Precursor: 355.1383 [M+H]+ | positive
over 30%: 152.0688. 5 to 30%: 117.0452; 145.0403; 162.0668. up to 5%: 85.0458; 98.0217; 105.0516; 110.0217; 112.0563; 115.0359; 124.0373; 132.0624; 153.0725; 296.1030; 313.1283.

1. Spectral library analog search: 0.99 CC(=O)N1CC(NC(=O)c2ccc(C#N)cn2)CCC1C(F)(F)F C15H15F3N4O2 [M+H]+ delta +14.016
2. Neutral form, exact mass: 354.1304
3. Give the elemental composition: C16H17F3N4O2
4. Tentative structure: CC(=O)N1CC(NC(=O)c2ccc(C#N)c(C)n2)CCC1C(F)(F)F
5. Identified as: N-[1-acetyl-6-(trifluoromethyl)piperidin-3-yl]-5-cyano-6-methylpyridine-2-carboxamide
6. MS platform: Bruker timsTOF Pro 2
7. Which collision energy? 40 eV
8. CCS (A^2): 180.7
